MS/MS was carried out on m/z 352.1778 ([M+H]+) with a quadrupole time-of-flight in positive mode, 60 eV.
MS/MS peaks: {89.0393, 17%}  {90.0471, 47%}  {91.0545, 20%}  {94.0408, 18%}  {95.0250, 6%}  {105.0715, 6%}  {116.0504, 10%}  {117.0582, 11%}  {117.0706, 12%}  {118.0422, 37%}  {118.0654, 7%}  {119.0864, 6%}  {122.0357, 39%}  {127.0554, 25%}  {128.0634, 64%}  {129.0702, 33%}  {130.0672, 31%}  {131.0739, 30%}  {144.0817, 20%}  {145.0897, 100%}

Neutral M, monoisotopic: 351.1695. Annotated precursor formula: C19H22N5O2+. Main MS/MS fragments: 145.0897 C10H11N+; 128.0634 C10H8+; 90.0471 C7H6+. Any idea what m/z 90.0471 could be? C7H6+. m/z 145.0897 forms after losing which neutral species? C9H11N4O2. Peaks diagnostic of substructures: 91.0545 = benzyl/tropylium. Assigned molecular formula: C19H21N5O2. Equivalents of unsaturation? 12. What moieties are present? amide; aniline nitrogen; benzene ring; pyrimidine. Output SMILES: Nc1ncncc1C(=O)N(Cc1ccc(C(=O)NC2CC2)cc1)C1CC1. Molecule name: 4-amino-N-cyclopropyl-N-{[4-(cyclopropylcarbamoyl)phenyl]methyl}pyrimidine-5-carboxamide.
